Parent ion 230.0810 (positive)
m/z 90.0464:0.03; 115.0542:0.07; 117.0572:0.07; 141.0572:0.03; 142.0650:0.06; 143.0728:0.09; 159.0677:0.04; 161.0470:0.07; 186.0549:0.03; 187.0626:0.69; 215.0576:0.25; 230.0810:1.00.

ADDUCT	[M+H]+
FORMULA	C13H11NO3
FRAGMENTS	215.0576 C12H9NO3+; 187.0626 C11H9NO2+; 143.0728 C10H9N+
SMILES	COc1ccc(-c2cncc(C(=O)O)c2)cc1
INSTRUMENT	Orbitrap ID-X, MSn scans merged into one pseudo-MS2
COLLISION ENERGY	stepped or merged NCE 15/20/40/45/60
